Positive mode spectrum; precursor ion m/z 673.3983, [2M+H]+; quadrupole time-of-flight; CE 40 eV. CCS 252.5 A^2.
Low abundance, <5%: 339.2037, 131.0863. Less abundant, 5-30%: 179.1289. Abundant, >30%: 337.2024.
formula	C20H24N4O
smiles	O=C(C1CCCc2ccccc21)N1CCC(Nc2cccnn2)CC1
